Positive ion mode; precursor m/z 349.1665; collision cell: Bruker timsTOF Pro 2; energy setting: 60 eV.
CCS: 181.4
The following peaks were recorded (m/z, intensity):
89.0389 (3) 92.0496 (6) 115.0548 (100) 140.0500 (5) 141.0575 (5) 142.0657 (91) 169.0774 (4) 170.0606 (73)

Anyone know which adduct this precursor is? [M+H]+. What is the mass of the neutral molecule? 348.1586. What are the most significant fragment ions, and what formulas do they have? 170.0606 C11H8NO+; 142.0657 C10H8N+; 92.0496 C6H6N+. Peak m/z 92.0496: C6H6N+. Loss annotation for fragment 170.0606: C9H13N3O. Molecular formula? C20H20N4O2. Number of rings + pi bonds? 13. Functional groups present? amide, benzene ring, pyridine. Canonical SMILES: Cc1ccc2cccc(C(=O)NCCC(=O)NCc3cccnc3)c2n1.
